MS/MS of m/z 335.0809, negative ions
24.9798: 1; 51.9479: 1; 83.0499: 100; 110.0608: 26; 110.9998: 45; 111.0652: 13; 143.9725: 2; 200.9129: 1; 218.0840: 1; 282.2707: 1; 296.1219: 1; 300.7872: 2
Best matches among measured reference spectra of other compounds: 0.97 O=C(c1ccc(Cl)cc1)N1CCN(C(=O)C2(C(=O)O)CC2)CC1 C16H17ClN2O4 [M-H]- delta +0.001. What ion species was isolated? [M+HCOO]-. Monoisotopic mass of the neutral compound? 290.0837. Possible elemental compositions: C8H14F4N4OS (+0.9 ppm), C13H14N4O2S (-3.6 ppm), C16H10N4O2 (+8.0 ppm), C8H9F3N8O (-8.4 ppm), C16H18OS2 (+9.6 ppm); 52 CHNOPSFCl formulas within 10 ppm. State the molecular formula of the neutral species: C13H14N4O2S. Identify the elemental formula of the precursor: C14H15N4O4S-. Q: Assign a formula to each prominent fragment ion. 110.0608 C6H8NO-; 83.0499 C5H7O-. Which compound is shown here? 1-[5-(pyridin-2-yl)-1,3,4-thiadiazol-2-yl]piperidine-3-carboxylic acid. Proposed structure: O=C(O)C1CCCN(c2nnc(-c3ccccn3)s2)C1. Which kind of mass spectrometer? Bruker timsTOF Pro 2. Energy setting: 60 eV. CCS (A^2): 190.8.
